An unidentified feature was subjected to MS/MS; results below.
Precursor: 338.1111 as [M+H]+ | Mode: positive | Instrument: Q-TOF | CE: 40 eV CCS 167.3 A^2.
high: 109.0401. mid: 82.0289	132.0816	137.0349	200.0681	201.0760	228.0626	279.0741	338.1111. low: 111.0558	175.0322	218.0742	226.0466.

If [M+H]+ is correct, the neutral compound is 338.1111 - 1.0073 = 337.1038 Da.
Formula: C16H14F3N3O2, 0.0 ppm, RDBE 10 (one of 72 candidates at 10 ppm).
MS2 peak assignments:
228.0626 C11H9F3NO+, loss of C5H6N2O
201.0760 C10H10F3N+, loss of C6H5N2O2
200.0681 C10H9F3N+, loss of C6H6N2O2
137.0349 C6H5N2O2+, loss of C10H10F3N
109.0401 C5H5N2O+, loss of C11H10F3NO
These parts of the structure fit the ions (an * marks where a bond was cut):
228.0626 *C(=O)N1CCC(C(F)(F)F)c2ccccc21
201.0760 *N1CCC(C(F)(F)F)c2ccccc21
200.0681 *N1CCC(C(F)(F)F)c2ccccc21
137.0349 *C(=O)c1cc(OC)ncn1
All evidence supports C16H14F3N3O2 with the connectivity COc1cc(C(=O)N2CCC(C(F)(F)F)c3ccccc32)ncn1.
